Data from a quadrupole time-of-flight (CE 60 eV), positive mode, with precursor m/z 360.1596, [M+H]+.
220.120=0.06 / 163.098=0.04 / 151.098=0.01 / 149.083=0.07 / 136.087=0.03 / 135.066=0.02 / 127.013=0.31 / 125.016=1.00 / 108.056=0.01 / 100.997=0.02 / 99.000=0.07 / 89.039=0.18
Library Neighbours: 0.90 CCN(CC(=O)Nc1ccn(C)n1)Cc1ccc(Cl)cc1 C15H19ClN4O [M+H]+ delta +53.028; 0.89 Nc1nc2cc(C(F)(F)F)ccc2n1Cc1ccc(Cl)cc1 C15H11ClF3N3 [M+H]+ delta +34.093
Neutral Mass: 359.1513
Candidate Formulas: C14H30ClNO5S (-2.8 ppm), C18H22ClN5O (+2.9 ppm), C11H27ClN5O4P (+9.5 ppm); 67 CHNOPSFCl formulas within 10 ppm
Formula: C18H22ClN5O
Smiles: c1(Cl)ccccc1CN(CC)c1cc(N2CCN(C)C(=O)C2)ncn1
